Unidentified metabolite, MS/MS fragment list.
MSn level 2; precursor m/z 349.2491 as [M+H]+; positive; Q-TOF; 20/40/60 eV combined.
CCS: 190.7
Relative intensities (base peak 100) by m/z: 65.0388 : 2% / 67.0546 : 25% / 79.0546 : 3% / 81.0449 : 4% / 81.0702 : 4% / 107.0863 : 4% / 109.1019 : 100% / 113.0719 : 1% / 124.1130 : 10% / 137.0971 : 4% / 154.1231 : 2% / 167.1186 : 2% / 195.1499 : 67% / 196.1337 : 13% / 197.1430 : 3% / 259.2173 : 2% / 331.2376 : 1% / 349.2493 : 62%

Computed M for [M+H]+: 349.2491 - 1.0073 = 348.2418
Taking C20H32N2O3 from the 16 candidates at 10 ppm (+1.5 ppm error, RDBE 6).
Product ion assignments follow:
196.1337 C11H18NO2+, loss of C9H15NO
195.1499 C11H19N2O+, loss of C9H14O2
137.0971 C9H13O+, loss of C11H20N2O2
124.1130 C8H14N+, loss of C12H19NO3
109.1019 C8H13+, loss of C12H20N2O3
81.0702 C6H9+, loss of C14H24N2O3
67.0546 C5H7+, loss of C15H26N2O3
The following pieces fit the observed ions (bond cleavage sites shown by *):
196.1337 *CC1CC2(CCC2)CN1C(=O)COC
137.0971 *C(=O)C12CCCC1CCC2
124.1130 *CC1CC2(CCC2)CN1*
109.1019 *C12CCCC1CCC2
Our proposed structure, C1CC2(C1)CC(CNC(=O)C13CCCC1CCC3)N(C(=O)COC)C2, matches the formula C20H32N2O3.
Note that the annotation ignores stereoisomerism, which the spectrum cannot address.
